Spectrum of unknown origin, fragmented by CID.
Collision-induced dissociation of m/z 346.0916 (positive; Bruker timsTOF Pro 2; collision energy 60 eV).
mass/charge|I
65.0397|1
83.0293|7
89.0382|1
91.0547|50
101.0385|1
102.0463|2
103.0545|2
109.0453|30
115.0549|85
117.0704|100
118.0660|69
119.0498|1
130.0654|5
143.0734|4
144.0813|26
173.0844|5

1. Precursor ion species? [M+H]+
2. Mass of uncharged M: 345.0835
3. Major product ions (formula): 144.0813 C10H10N+, 143.0734 C10H9N+, 130.0654 C9H8N+, 109.0453 C7H6F+, 91.0547 C7H7+
4. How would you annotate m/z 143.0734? C10H9N+
5. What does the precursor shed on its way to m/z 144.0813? C8H7FO3S
6. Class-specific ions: 109.0453 = fluorobenzyl, 91.0547 = benzyl/tropylium
7. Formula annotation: C18H16FNO3S
8. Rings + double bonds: 11
9. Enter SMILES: Cc1ccc(-c2nc(CS(=O)(=O)Cc3cccc(F)c3)co2)cc1
